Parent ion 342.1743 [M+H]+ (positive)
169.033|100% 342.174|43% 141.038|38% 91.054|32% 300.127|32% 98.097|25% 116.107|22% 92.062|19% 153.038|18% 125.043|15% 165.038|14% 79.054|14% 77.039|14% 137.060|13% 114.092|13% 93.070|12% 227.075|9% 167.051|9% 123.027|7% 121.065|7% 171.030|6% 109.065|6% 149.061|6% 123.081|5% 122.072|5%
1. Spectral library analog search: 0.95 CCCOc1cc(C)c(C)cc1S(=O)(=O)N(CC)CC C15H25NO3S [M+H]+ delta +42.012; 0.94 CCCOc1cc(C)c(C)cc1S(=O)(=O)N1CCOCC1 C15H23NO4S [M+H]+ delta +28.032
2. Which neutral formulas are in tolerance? C17H27NO4S (+2.8 ppm), C12H25F2N5O2S (-7.9 ppm), C14H23N5O5 (-8.5 ppm); 39 CHNOPSFCl formulas within 10 ppm
3. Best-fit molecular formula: C17H27NO4S
4. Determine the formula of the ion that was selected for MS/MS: C17H28NO4S+
5. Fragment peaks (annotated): 300.127 C14H22NO4S+, 169.033 C8H9O2S+, 153.038 C8H9OS+, 141.038 C7H9OS+, 116.107 C6H14NO+, 98.097 C6H12N+, 92.062 C7H8+, 91.054 C7H7+
6. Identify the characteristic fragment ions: 77.039 = phenyl
7. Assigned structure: C1C(C)OC(C)CN1S(=O)(=O)c1cc(C)c(C)cc1OCCC
8. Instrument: Bruker timsTOF Pro 2
9. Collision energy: stepped 20/40/60 eV
10. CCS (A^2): 178.7
